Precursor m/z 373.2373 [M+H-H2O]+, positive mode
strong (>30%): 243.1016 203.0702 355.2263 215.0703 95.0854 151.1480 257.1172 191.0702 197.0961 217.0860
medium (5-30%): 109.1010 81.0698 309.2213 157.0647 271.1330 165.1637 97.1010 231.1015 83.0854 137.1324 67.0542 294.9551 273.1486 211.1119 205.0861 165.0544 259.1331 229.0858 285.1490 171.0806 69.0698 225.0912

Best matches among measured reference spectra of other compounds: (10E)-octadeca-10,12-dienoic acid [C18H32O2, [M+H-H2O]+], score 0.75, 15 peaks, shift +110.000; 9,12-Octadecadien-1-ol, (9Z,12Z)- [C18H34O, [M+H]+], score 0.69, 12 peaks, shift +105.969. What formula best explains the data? C23H34O5. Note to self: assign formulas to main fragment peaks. 355.2263 C23H31O3+, 243.1016 C15H15O3+, 203.0702 C12H11O3+. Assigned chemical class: Phenoxyacetic acid derivatives. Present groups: carboxylic acid, alcohol, benzene ring. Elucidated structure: CCCCCC(O)CCC1C(O)CC2Cc3c(cccc3OCC(=O)O)CC21. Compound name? Treprostinil. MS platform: Orbitrap ID-X. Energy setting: NCE 20%.
